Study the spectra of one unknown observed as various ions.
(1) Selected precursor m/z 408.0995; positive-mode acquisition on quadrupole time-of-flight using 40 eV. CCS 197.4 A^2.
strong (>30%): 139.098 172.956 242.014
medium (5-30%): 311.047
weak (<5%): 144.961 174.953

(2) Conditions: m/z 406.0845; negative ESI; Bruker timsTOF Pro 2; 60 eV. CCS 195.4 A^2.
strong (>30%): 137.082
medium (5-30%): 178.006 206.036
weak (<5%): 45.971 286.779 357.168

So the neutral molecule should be 407.0922 from 408.0995 as [M+H]+; 407.0918 from 406.0845 as [M-H]-.
{"formula": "C18H19Cl2N5O2", "fragments": "from the [M-H]- precursor, 178.006 C9H5ClNO-; 137.082 C6H9N4-", "smiles": "O=C(Nc1nnc2n1CCCC2)C1CCCN1C(=O)c1cc(Cl)cc(Cl)c1"}
